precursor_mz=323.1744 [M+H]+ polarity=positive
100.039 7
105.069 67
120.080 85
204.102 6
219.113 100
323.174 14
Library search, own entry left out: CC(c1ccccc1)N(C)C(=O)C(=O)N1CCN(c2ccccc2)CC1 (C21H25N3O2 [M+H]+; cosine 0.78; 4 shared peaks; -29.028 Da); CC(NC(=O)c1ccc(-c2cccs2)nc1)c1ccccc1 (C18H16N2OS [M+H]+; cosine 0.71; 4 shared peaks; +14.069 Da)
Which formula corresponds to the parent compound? C20H22N2O2
Determine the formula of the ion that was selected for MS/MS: C20H23N2O2+
Compound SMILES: Cc1ccc(N2CC(C(=O)NC(C)c3ccccc3)CC2=O)cc1
Instrument: Orbitrap ID-X
CE: NCE 20%
